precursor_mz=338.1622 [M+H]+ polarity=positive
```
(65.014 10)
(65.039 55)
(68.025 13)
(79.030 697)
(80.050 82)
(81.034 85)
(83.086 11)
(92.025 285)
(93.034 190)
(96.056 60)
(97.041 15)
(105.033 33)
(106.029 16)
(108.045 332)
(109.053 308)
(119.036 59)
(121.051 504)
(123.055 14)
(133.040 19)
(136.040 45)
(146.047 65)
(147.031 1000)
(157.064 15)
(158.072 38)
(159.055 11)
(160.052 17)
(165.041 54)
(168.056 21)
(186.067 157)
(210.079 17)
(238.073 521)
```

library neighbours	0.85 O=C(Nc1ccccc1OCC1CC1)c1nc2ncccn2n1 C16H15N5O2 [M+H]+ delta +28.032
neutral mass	337.1539
formula	C18H19N5O2
rdbe	12
groups	amide; benzene ring; pyrimidine
smiles	O=C(Nc1ccc(OC2CCCCC2)cc1)c1nc2ncccn2n1
instrument	Bruker timsTOF Pro 2
collision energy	60 eV
